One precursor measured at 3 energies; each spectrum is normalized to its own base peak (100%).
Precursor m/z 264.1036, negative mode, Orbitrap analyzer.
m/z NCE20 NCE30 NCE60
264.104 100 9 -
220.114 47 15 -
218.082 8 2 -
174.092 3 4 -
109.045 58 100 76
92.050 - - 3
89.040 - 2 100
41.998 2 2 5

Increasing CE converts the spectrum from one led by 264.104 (C14H15FNO3-) to one led by 89.040 (C7H5-).
Precursor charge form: [M-H]-
Provide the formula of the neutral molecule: C14H16FNO3
Molecular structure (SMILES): Cc1ccc(C(=O)N2CCC(C)(C(=O)O)C2)c(F)c1
